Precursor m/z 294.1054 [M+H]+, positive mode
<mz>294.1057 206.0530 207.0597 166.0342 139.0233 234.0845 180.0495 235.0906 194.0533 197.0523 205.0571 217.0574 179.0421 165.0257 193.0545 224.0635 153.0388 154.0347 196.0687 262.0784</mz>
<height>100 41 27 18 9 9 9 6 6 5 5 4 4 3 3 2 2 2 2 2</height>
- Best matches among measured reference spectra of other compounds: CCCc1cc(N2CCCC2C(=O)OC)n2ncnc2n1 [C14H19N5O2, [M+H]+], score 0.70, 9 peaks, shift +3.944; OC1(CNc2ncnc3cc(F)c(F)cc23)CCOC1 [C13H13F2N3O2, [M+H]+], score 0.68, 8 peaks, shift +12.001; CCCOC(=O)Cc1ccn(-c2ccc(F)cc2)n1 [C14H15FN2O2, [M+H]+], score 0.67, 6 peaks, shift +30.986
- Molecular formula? C14H13F2N3O2
- Product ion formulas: 234.0845 C12H10F2N3+, 217.0574 C12H7F2N2+, 206.0530 C10H6F2N3+, 205.0571 C11H7F2N2+, 194.0533 C9H6F2N3+, 179.0421 C9H5F2N2+, 166.0342 C8H4F2N2+
- Enter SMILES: COC(=O)C1CCCN1c1ncnc2cc(F)c(F)cc12
- What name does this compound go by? methyl 1-(6,7-difluoroquinazolin-4-yl)pyrrolidine-2-carboxylate
- Instrument: Bruker timsTOF Pro 2
- Energy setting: 20/40/60 eV combined
- Collision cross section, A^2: 160.4
